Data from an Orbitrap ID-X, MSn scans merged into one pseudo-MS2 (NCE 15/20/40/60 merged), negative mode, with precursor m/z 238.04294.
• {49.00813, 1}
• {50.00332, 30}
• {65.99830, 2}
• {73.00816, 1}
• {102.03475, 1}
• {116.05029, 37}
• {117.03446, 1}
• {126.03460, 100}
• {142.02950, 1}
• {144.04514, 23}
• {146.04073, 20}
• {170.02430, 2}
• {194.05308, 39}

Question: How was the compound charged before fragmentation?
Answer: [M-H]-
Question: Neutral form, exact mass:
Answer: 239.0506
Question: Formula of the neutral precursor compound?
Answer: C10H7F2N3O2
Question: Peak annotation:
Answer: 194.05308 C9H6F2N3-
Question: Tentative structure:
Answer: O=C(O)c1nnn(-c2ccccc2)c1C(F)F
